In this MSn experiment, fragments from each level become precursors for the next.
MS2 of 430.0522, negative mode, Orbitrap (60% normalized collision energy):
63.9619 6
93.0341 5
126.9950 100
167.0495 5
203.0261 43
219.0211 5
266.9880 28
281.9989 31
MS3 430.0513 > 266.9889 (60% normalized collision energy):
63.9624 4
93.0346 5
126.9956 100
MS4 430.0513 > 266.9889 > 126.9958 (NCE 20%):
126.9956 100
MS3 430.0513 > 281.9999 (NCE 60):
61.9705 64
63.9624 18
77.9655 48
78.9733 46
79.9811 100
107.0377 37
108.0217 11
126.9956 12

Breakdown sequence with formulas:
C21H17ClNO5S- -(C9H9NO2)-> C12H8ClO3S- -(C6H4O2S)-> C6H4ClO-
C21H17ClNO5S- -(C9H8O2)-> C12H9ClNO3S-
{"adduct": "[M-H]-", "formula": "C21H18ClNO5S", "smiles": "O=C(O)C(Cc1ccccc1)NS(=O)(=O)c1ccc(Oc2ccccc2Cl)cc1"}
